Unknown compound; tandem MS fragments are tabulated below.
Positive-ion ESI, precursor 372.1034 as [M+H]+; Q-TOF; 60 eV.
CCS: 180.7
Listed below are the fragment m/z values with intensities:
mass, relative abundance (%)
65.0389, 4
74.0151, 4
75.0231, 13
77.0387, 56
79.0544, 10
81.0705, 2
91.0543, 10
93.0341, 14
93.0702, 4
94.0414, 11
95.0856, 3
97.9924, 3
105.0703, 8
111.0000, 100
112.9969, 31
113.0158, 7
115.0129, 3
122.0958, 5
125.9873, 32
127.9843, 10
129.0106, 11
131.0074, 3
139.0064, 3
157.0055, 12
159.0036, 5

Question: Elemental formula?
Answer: C17H22ClNO4S
Question: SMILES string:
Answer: COc1cc(Cl)ccc1S(=O)(=O)N1CC2(CCOCC2)C1C1CC1
